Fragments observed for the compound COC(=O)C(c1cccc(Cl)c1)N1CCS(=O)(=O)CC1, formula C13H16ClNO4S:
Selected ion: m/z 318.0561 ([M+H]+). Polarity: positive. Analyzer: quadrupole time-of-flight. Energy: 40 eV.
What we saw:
strong (>30%): 155.026 [C8H8ClO+]
medium (5-30%): 91.054 [C7H7+] 125.016 [C7H6Cl+] 258.036 [C11H13ClNO2S+]
weak (<5%): 138.995 [C7H4ClO+] 183.021 [C9H8ClO2+]
CCS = 171.6
